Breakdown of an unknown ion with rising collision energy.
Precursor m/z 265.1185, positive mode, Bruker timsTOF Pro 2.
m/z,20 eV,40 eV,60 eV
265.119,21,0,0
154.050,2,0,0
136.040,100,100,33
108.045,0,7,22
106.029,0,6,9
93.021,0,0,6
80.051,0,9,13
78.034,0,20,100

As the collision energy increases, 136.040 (C7H6NO2+) gives way to 78.034 (C5H4N+) as the dominant ion.
{"adduct": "[M+H]+", "formula": "C13H16N2O4", "smiles": "COc1ncccc1C(=O)NC1CCC(C(=O)O)C1"}
